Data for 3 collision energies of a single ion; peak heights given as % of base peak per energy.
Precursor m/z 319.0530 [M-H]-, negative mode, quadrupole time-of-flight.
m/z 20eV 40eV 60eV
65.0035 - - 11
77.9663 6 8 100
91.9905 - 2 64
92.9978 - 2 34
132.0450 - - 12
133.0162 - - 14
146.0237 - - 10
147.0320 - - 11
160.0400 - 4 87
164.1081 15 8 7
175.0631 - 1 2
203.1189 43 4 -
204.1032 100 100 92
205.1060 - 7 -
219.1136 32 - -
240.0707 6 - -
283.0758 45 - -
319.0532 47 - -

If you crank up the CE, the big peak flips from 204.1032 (C12H14NO2-) to 77.9663 (NO2S-).
Q: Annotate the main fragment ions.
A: 283.0758 C12H15N2O4S-; 204.1032 C12H14NO2-; 160.0400 C9H6NO2-; 92.9978 C5HO2-; 77.9663 NO2S-; 65.0035 C4HO-
Q: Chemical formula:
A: C12H17ClN2O4S
Q: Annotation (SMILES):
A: CCC1C(C)CCN1C(=O)c1cc(S(N)(=O)=O)c(Cl)o1
Q: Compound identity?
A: 2-chloro-5-(2-ethyl-3-methylpyrrolidine-1-carbonyl)furan-3-sulfonamide
